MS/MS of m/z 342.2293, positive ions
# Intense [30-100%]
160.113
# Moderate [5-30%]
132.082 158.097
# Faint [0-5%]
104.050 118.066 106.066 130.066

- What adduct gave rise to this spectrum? [M+H]+
- Molecular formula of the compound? C19H27N5O
- Which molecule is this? 1-methyl-1-(1-phenylpiperidin-3-yl)-3-[1-(propan-2-yl)-1H-pyrazol-4-yl]urea
- Tentative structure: CC(C)n1cc(NC(=O)N(C)C2CCCN(c3ccccc3)C2)cn1
- Which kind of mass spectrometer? Bruker timsTOF Pro 2
- Which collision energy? 40 eV
- Collision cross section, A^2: 189.4
